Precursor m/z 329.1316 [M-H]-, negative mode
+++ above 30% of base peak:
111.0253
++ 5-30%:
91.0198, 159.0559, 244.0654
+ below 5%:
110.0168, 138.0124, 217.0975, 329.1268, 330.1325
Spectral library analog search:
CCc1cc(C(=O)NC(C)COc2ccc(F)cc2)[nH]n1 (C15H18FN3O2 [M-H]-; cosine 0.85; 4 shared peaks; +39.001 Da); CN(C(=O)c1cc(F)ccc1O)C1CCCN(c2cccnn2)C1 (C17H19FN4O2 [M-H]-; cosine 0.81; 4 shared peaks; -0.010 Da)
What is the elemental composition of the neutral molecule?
C18H19FN2O3
What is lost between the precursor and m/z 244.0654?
C5H9O
Candidate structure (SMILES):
C1COCCC1Nc1ccc(NC(=O)c2c(O)cccc2F)cc1
Instrument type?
Bruker timsTOF Pro 2
Energy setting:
40 eV
Collision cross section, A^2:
186.2
